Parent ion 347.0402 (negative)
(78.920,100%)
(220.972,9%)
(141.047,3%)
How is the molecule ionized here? [M-H]-. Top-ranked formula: C16H17BrN2O2. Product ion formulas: 220.972 C9H6BrN2-, 78.920 Br-. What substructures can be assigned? amide; benzene ring; pyridine; aryl bromide. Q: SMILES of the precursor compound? O=C(CC1CCOCC1)Nc1nccc2cc(Br)ccc12. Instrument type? Bruker timsTOF Pro 2. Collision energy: 60 eV. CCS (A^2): 176.2.
